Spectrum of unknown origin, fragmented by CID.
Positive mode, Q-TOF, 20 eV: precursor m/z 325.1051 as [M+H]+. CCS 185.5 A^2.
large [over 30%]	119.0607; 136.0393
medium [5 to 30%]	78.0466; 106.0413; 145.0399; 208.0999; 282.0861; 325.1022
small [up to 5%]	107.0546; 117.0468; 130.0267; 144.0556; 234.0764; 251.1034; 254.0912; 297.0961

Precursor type [M+H]+; M(neutral) = 325.1051 - 1.0073 = 324.0978 Da.
Even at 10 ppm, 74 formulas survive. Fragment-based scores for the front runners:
C12H13FN6O4 -1.3 ppm, 98%
C15H12N6O3 +2.3 ppm, 99%
C13H17N4O4P -2.8 ppm, 98%
C10H13ClN10O +4.9 ppm, 96%
Going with C15H12N6O3 here - most fragments fit it, +2.3 ppm off, RDBE 13.
Assigned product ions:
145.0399 C8H5N2O+, loss of C7H8N4O2
136.0393 C7H6NO2+, loss of C8H7N5O
119.0607 C7H7N2+, loss of C8H6N4O3
78.0466 C6H6+, loss of C9H7N6O3
Which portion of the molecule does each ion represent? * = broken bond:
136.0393 *Cc1ccc([N+](=O)[O-])cc1
The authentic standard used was N-[(4-nitrophenyl)methyl]-3-(1H-1,2,3,4-tetrazol-1-yl)benzamide, C15H12N6O3, SMILES O=C(NCc1ccc([N+](=O)[O-])cc1)c1cccc(-n2cnnn2)c1.
